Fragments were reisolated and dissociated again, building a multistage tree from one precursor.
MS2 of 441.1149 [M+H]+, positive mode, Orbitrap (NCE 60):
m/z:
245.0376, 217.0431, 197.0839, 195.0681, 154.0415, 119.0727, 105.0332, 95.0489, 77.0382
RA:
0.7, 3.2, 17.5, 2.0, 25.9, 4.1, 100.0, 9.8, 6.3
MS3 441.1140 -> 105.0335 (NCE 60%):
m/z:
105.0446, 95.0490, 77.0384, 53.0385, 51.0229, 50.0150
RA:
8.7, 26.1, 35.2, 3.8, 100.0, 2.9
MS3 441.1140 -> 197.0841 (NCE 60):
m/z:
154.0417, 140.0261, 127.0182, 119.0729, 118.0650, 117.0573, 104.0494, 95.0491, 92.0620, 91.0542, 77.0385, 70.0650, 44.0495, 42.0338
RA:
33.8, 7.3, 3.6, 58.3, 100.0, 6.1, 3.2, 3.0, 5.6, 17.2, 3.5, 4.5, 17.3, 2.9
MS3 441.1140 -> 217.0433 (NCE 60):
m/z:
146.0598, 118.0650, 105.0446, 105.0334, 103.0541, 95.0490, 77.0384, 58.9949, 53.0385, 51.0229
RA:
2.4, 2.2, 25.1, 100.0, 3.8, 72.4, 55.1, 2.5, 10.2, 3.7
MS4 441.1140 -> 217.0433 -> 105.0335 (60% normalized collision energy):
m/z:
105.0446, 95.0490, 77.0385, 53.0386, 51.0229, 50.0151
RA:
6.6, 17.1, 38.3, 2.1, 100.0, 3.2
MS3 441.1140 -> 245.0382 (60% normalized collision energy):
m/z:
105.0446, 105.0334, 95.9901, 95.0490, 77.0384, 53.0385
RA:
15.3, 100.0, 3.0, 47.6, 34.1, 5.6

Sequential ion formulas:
C22H22ClN4O2S+ -(C15H17ClN4OS)-> C7H5O+
C22H22ClN4O2S+ -(C12H8N2O2S)-> C10H14ClN2+
C22H22ClN4O2S+ -(C11H13ClN2O)-> C11H9N2OS+ -(C4H4N2S)-> C7H5O+
C22H22ClN4O2S+ -(C10H13ClN2)-> C12H9N2O2S+
FORMULA: C22H21ClN4O2S
SMILES: O=C(Nc1nc(CC(=O)N2CCN(c3ccccc3Cl)CC2)cs1)c1ccccc1
